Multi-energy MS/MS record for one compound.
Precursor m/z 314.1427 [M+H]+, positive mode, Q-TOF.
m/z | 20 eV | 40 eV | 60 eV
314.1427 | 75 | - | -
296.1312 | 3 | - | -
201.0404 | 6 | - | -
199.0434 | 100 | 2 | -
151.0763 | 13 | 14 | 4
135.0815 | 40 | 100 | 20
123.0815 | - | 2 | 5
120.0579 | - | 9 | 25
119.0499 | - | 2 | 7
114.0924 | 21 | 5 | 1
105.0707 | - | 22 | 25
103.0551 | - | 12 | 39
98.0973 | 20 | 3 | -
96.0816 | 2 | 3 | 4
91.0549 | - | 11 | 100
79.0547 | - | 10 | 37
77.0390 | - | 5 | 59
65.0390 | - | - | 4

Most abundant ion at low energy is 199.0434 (C9H11O3S+); at high energy it is 91.0549 (C7H7+).
{"fragments": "199.0434 C9H11O3S+; 135.0815 C9H11O+; 120.0579 C8H8O+; 114.0924 C6H12NO+; 105.0707 C8H9+; 103.0551 C8H7+; 98.0973 C6H12N+; 91.0549 C7H7+", "formula": "C15H23NO4S", "name": "[(3S,4S)-1-(4-methoxy-2,5-dimethylbenzenesulfonyl)-4-methylpyrrolidin-3-yl]methanol", "smiles": "COc1cc(C)c(S(=O)(=O)N2CC(C)C(CO)C2)cc1C"}
